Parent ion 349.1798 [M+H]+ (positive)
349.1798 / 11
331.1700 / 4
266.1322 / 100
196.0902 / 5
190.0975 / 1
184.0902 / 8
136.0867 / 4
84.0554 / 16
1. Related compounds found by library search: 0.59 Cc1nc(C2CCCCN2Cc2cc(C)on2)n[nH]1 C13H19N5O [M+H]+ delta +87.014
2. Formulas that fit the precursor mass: C14H26FN4O3P (-0.4 ppm), C21H26F2S (+0.6 ppm), C16H24N6OS (-2.0 ppm), C8H26ClFN10S (-2.9 ppm), C17H25N4O2P (+2.9 ppm); 25 CHNOPSFCl formulas within 5 ppm
3. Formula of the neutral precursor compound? C16H24N6OS
4. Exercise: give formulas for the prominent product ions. 331.1700 C16H23N6S+; 266.1322 C13H20N3OS+; 196.0902 C9H14N3S+; 184.0902 C8H14N3S+; 136.0867 C7H10N3+; 84.0554 C3H6N3+
5. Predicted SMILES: Cn1ncnc1C1(O)CCN(c2nc(C3CCCCC3)ns2)CC1
6. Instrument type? Orbitrap ID-X
7. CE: NCE 30%
